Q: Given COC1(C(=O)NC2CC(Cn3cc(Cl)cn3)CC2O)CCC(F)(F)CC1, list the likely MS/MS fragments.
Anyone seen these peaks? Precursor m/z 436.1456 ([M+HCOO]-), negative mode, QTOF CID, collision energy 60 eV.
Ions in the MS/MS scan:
100.991 100 C3H2ClN2-
120.045 7 C7H6NO-
138.034 9
318.102 2 C16H17ClN3O2-
336.095 10
337.119 2
